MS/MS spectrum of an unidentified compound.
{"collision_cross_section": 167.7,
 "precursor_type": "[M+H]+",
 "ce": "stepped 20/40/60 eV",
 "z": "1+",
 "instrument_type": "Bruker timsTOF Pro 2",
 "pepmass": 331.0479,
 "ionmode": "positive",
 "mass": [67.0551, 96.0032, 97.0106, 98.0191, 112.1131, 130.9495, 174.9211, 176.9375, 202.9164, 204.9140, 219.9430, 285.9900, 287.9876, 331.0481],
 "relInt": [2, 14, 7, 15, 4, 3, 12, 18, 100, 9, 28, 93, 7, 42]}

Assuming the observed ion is [M+H]+, M is 331.0479 - 1.0073 = 330.0406 Da.
The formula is C13H19BrN2OS (+1.4 ppm, RDBE 5).
Main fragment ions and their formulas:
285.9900 C11H13BrNOS+, loss of dimethylamine or ethylamine (C2H7N)
219.9430 C6H7BrNOS+, loss of C7H13N
202.9164 C6H4BrOS+, loss of C7H16N2
176.9375 C5H6BrS+, loss of C8H14N2O
174.9211 C5H4BrS+, loss of C8H16N2O
98.0191 C5H6S+, loss of C8H14BrN2O
96.0032 C5H4S+, loss of C8H16BrN2O
Identified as Cc1cc(C(=O)NC2CCCC2N(C)C)c(Br)s1 (molecular formula C13H19BrN2OS).
